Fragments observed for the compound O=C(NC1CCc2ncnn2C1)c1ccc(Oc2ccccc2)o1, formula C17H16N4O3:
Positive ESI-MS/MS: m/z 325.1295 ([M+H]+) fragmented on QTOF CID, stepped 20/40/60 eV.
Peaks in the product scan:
strong (>30%): 187.040 [C11H7O3+] 325.130 [C17H17N4O3+]
medium (5-30%): 77.039 [C6H5+] 103.055 122.072 [C6H8N3+] 131.050 [C9H7O+]
weak (<5%): 140.083 165.078 [C7H9N4O+]
CCS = 183.7
